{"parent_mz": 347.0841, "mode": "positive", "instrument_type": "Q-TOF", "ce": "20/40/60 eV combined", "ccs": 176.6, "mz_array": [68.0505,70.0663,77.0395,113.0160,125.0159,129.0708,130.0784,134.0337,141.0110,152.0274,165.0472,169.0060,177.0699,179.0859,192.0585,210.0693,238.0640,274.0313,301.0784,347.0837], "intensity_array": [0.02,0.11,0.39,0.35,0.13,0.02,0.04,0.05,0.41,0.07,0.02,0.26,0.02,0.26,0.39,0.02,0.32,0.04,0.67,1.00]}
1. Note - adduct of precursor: [M+H]+
2. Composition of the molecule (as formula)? C14H19ClN2O4S
3. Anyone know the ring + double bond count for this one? 6
4. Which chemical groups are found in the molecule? carboxylic acid; tertiary amine; sulfonamide; benzene ring; pyrrolidine; aryl chloride
5. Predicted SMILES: CCNS(=O)(=O)C1CCN(C(C(=O)O)c2cccc(Cl)c2)C1
